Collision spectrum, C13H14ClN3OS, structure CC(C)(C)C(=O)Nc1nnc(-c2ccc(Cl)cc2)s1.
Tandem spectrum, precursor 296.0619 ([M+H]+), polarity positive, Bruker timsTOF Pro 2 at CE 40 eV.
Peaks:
mz Abundance
75.002 19
111.000 3
125.016 2
137.003 11
138.011 14
142.972 3
153.022 12
169.983 24
194.978 4
212.005 100
213.003 9
296.062 4
